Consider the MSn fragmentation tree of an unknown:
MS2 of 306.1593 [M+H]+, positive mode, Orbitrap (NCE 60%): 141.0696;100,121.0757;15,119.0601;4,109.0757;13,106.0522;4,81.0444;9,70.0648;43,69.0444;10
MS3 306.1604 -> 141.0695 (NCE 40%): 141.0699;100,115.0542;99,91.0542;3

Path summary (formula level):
C19H20N3O+ -(C8H11N3O)-> C11H9+
Q: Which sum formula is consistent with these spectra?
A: C19H19N3O
Q: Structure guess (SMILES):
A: O=C(Cc1cccc2ccccc12)N1CC(Cn2ccnc2)C1
